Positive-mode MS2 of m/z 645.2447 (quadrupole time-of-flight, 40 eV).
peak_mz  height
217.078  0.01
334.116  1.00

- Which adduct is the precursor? [2M+Na]+
- Top-ranked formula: C17H17N3O3
- Give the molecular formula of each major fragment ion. 334.116 C17H17N3NaO3+
